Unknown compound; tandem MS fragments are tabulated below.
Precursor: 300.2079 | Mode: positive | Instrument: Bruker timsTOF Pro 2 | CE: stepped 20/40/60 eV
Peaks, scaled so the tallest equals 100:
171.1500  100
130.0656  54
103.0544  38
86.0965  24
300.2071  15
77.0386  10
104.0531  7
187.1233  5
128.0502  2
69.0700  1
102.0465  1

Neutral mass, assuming [M+H]+: 300.2079 - 1.0073 = 299.2006 Da.
With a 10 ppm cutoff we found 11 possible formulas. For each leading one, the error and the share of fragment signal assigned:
C15H26FN3O2 -0.9 ppm, 56%
C18H25N3O +2.9 ppm, 97%
C11H22FN9 +8.0 ppm, 74%
C15H29N3OS -8.4 ppm, 59%
We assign C18H25N3O, which fits the MS/MS peaks best (+2.9 ppm; RDBE = 8).
The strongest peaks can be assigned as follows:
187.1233 C12H15N2+, loss of C6H11NO
171.1500 C9H19N2O+, loss of C9H7N
130.0656 C9H8N+, loss of C9H18N2O
103.0544 C8H7+, loss of C10H19N3O
86.0965 C5H12N+, loss of C13H14N2O
77.0386 C6H5+, loss of C12H21N3O; phenyl
Matched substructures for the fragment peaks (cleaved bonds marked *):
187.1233 *CN(CC)C(C)c1ccc(C#N)cc1
171.1500 *N(CC)CC(=O)NC1CCCC1
130.0656 *C(C)c1ccc(C#N)cc1
103.0544 *c1ccc(C(*)C)cc1
Conclusion: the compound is c1cc(C(C)N(CC)CC(=O)NC2CCCC2)ccc1C#N, formula C18H25N3O.
